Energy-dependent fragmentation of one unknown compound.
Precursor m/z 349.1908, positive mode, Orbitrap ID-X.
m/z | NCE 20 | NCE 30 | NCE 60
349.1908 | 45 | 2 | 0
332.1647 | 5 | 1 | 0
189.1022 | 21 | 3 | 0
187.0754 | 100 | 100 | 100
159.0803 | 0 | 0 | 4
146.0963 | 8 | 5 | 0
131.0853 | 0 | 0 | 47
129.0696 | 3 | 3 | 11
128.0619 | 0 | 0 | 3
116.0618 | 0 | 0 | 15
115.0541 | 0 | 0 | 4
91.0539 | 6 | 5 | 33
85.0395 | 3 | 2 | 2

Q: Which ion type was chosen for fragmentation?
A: [M+H]+
Q: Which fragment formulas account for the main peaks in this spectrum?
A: 189.1022 C11H13N2O+; 187.0754 C12H11O2+; 131.0853 C10H11+; 129.0696 C10H9+; 116.0618 C9H8+; 91.0539 C7H7+
Q: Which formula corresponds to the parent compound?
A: C22H24N2O2
Q: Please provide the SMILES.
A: o1c(C(=O)N2CC(N)C(c3ccccc3)C2)c(C)c2c(C)ccc(C)c12
